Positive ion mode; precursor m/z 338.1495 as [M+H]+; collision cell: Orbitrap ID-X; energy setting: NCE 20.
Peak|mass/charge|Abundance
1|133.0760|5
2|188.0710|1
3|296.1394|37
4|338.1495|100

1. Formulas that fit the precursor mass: C16H23ClF3NO (+0.6 ppm), C11H23N5O5S (+0.7 ppm), C19H19N3O3 (-1.2 ppm); 24 CHNOPSFCl formulas within 5 ppm
2. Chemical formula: C19H19N3O3
3. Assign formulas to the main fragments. 296.1394 C17H18N3O2+, 133.0760 C8H9N2+
4. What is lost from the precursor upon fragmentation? C2H2O (ketene) to 296.1394
5. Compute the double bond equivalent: 12
6. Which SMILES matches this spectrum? CC(=O)N1N=C(c2ccc(N)cc2)c2cc3c(cc2CC1C)OCO3
7. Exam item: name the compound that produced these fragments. Talampanel
